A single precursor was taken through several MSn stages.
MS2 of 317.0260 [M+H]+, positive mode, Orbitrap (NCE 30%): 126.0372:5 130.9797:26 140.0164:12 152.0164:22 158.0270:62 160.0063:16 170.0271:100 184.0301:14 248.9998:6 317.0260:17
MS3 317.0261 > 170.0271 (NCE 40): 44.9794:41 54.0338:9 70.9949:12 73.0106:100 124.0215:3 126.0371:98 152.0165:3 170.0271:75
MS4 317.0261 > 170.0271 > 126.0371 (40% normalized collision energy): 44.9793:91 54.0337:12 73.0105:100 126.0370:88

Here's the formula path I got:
C11H13N2O5S2+ -(C4H5NO3S)-> C7H8NO2S+ -(CO2)-> C6H8NS+
- Molecular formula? C11H12N2O5S2
- What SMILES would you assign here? Cc1nc(CCNS(=O)(=O)c2ccoc2)sc1C(=O)O
